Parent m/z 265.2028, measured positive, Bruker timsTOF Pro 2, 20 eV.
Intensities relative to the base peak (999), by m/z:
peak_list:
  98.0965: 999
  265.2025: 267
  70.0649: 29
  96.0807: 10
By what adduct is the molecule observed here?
[M+H]+
Exact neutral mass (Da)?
264.1950
Molecular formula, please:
C14H24N4O
Assigned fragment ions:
98.0965 C6H12N+
SMILES:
C1CN(C)CCC1N(CC(C)C)C(=O)c1cc[nH]n1
